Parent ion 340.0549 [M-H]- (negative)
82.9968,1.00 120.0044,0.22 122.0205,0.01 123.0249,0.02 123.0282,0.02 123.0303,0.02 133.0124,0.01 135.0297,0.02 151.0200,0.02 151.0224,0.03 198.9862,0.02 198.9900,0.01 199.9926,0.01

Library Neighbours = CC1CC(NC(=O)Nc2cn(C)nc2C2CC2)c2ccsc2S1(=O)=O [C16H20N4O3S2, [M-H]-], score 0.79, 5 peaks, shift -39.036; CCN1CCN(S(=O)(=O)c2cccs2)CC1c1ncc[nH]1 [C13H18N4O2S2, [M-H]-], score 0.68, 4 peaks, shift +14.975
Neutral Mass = 341.0616
Candidate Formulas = C12H15N5O3S2 (+1.6 ppm), C16H14ClF2NO3 (-2.5 ppm), C8H16Cl2F3N5O2 (-3.3 ppm), C13H8FN9S (+4.2 ppm), C13H15ClF3NO4 (-5.8 ppm); 104 CHNOPSFCl formulas within 10 ppm
Formula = C12H15N5O3S2
Fragments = 82.9968 C4H3S-
Smiles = CC1CC(NC(=O)Nc2cn(C)nn2)c2ccsc2S1(=O)=O
Instrument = Bruker timsTOF Pro 2
Collision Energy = 60 eV
Ccs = 177.8
